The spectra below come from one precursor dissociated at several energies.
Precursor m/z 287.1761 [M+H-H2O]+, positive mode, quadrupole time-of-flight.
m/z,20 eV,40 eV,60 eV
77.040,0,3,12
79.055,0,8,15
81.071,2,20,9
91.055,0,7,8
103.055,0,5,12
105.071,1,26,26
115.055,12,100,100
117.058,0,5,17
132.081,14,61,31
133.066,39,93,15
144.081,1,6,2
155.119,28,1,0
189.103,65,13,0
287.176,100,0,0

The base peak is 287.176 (C17H23N2O2+) when the collision energy is low and 115.055 (C9H7+) when it is high.
FORMULA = C17H24N2O3
SMILES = CC(C)CCC(=O)NCC(=O)NC1c2ccccc2CC1O
